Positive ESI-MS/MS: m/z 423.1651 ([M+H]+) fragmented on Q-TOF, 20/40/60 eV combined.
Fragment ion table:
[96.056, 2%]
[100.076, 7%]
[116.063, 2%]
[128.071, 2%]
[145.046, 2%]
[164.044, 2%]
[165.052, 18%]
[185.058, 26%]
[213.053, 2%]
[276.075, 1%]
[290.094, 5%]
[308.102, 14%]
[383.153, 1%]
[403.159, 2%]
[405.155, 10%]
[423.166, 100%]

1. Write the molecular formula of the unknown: C20H21F3N4O3
2. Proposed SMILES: C1(C(=O)Nc2ccn(CC(=O)N3CCOCC3)n2)(c2cccc(C(F)(F)F)c2)CC1
3. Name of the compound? N-{1-[2-(morpholin-4-yl)-2-oxoethyl]-1H-pyrazol-3-yl}-1-[3-(trifluoromethyl)phenyl]cyclopropane-1-carboxamide
